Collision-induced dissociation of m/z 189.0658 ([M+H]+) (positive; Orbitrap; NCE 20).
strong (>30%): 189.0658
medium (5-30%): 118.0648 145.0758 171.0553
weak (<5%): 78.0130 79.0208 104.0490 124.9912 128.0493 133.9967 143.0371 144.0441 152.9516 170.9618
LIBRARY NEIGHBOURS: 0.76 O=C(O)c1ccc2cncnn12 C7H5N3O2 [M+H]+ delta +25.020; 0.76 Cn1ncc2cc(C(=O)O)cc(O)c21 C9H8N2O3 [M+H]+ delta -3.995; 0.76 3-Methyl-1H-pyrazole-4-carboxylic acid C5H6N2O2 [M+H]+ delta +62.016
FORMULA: C10H8N2O2
FRAGMENTS: 171.0553 C10H7N2O+; 145.0758 C9H9N2+
SMILES: O=C(O)c1cnn(-c2ccccc2)c1
